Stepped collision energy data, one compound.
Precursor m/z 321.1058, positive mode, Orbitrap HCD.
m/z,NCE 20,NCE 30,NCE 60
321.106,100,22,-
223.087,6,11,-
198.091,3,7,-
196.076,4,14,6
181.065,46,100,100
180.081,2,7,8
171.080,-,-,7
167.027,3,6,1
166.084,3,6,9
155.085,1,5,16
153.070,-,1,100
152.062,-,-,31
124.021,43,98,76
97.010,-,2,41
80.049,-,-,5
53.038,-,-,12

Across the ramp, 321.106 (C19H17N2OS+) is the base peak at the low end and 153.070 (C12H9+) at the high end.
How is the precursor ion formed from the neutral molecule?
[M+H]+
Top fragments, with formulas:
223.087 C14H11N2O+, 196.076 C13H10NO+, 181.065 C13H9O+, 155.085 C12H11+, 153.070 C12H9+, 152.062 C12H8+, 124.021 C6H6NS+, 97.010 C5H5S+
Predicted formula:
C19H16N2OS
Molecular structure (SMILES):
Cc1ccc(C=NNC(=O)c2ccc(-c3ccccc3)cc2)s1
Compound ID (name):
N'-[(5-methyl-2-thienyl)methylene]-4-biphenylcarbohydrazide
